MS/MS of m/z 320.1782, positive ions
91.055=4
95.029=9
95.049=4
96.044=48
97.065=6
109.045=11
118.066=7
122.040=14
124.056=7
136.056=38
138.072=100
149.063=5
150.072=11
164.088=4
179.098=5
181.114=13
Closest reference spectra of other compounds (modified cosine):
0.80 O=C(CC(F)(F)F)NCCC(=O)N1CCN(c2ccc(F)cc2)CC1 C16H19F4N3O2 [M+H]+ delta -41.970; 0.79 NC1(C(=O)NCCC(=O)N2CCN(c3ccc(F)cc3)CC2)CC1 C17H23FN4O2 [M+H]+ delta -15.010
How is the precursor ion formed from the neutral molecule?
[M+H]+
State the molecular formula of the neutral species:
C17H22FN3O2
What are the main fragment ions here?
138.072 C8H9FN+; 136.056 C8H7FN+; 96.044 C5H6NO+
Anything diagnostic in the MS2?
109.045 = fluorobenzyl
Proposed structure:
O=C1CCC(CC(=O)N2CCN(c3ccc(F)cc3)CC2)CN1
Which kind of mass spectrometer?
Bruker timsTOF Pro 2
CE:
60 eV
